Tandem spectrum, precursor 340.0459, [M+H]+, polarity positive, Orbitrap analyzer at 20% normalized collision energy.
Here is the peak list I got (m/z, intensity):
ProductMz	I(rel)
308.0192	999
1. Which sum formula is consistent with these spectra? C14H15BrFN3O
2. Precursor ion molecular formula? C14H16BrFN3O+
3. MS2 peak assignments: 308.0192 C13H12BrFN3+
4. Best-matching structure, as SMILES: COC(C)(CNc1ncc(Br)cn1)c1ccccc1F
5. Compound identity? 5-Bromo-N-[2-(2-fluorophenyl)-2-methoxypropyl]pyrimidin-2-amine
